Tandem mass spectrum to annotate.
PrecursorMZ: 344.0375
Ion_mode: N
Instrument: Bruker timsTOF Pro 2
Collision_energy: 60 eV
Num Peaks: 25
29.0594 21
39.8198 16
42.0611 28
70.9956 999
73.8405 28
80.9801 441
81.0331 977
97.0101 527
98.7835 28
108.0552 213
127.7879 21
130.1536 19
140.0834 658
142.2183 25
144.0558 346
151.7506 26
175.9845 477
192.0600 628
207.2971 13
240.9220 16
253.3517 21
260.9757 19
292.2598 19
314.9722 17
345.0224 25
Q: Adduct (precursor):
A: [M-H]-
Q: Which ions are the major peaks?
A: 175.9845 C5H6NO2S2-, 140.0834 C6H10N3O-, 108.0552 C5H6N3-, 97.0101 C5H5S-, 80.9801 C4HS-
Q: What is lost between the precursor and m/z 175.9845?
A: C7H8N2O3
Q: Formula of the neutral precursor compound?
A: C12H15N3O5S2
Q: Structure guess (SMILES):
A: O=S(=O)(Nc1ccn(CCOC)n1)c1cc(C)c(C(=O)O)s1
